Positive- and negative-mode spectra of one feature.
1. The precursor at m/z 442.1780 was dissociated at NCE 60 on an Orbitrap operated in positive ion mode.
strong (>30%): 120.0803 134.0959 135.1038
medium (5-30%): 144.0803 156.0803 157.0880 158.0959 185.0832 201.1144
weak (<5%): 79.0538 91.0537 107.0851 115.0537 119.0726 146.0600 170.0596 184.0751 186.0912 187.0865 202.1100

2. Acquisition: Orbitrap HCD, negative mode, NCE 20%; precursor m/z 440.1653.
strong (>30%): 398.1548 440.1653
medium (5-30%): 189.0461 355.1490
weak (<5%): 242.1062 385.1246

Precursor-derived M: 441.1707 from 442.1780 as [M+H]+, 441.1726 from 440.1653 as [M-H]-.
Formula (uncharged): C23H27N3O4S
Key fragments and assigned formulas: from the [M-H]- precursor, 398.1548 C21H24N3O3S-; 355.1490 C20H23N2O2S-; 242.1062 C14H14N2O2-
SMILES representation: CCc1noc(NC(C)=O)c1-c1ccc(C)c(S(=O)(=O)Nc2c(C)cc(C)cc2C)c1
Name: N-(3-ETHYL-4-{4-METHYL-3-[(2,4,6-TRIMETHYLPHENYL)SULFAMOYL]PHENYL}-1,2-OXAZOL-5-YL)ACETAMIDE
